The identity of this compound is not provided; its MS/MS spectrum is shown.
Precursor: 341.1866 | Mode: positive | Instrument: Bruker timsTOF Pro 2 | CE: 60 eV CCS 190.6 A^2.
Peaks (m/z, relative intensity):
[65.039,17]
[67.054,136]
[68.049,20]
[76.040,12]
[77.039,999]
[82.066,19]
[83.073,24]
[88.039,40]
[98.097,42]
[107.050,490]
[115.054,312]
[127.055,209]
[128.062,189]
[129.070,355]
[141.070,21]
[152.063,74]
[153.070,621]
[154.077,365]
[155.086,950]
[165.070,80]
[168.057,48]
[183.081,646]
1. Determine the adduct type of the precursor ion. [M+H]+
2. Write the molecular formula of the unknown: C20H24N2O3
3. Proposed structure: CN(CC1CC(O)C1)C(=O)NCc1ccc(Oc2ccccc2)cc1
